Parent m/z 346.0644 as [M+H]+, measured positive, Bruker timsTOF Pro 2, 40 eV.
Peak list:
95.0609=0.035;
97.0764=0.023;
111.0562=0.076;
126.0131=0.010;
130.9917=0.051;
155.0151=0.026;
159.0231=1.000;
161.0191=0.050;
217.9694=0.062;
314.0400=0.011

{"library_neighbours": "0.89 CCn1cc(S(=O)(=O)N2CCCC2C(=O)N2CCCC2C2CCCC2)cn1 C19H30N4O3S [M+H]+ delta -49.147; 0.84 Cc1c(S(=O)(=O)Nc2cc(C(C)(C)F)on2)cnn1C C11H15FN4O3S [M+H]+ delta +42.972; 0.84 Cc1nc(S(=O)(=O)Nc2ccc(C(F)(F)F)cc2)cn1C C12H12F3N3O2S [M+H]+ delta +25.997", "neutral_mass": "345.0565", "formula": "C11H15N5O4S2", "smiles": "CCn1cc(S(=O)(=O)Nc2nnc(CCC(=O)OC)s2)cn1"}
